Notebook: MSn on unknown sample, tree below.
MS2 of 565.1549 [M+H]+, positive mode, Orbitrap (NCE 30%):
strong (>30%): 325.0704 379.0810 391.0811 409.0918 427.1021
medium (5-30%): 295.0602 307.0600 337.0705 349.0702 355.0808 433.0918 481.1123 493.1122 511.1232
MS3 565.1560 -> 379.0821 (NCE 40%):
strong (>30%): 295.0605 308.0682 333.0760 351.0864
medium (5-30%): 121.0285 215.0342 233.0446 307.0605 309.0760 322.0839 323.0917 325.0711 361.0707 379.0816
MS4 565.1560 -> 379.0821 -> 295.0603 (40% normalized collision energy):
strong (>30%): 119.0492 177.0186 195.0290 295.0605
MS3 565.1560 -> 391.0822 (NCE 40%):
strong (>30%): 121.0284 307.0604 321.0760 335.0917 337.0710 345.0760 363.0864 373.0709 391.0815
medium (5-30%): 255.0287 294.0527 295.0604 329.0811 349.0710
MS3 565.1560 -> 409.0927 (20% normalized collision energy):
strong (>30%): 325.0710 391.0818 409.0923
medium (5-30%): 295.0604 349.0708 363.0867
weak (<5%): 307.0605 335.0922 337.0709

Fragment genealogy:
C26H29O14+ -(C5H14O7)-> C21H15O7+ -(C4H4O2)-> C17H11O5+
C26H29O14+ -(C4H14O7)-> C22H15O7+
C26H29O14+ -(C4H12O6)-> C22H17O8+
{"formula": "C26H28O14", "class": "Flavonoids / Flavonoid glycosides", "np_class": "Shikimates and Phenylpropanoids; Flavonoids", "smiles": "O=c1cc(-c2ccc(O)cc2)oc2c(C3OC(CO)C(O)C(O)C3O)c(O)c(C3OCC(O)C(O)C3O)c(O)c12", "name": "Vicenin-1", "reported_from": "Passiflora incarnata, Vicia faba, Vitex polygama and others"}
